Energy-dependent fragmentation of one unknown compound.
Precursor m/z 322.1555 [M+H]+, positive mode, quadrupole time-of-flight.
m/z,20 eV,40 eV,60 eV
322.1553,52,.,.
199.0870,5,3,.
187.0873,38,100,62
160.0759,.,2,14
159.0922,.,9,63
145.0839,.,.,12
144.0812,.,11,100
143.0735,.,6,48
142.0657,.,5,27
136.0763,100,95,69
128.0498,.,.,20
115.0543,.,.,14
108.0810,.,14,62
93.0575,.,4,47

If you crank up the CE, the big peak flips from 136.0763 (C8H10NO+) to 144.0812 (C10H10N+).
Q: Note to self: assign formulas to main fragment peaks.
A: 187.0873 C11H11N2O+; 159.0922 C10H11N2+; 144.0812 C10H10N+; 143.0735 C10H9N+; 142.0657 C10H8N+; 136.0763 C8H10NO+; 128.0498 C9H6N+; 108.0810 C7H10N+
Q: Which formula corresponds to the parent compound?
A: C19H19N3O2
Q: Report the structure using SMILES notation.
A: Cc1cc(C(=O)NCc2c(C)cc(C)[nH]c2=O)c2ccccc2n1
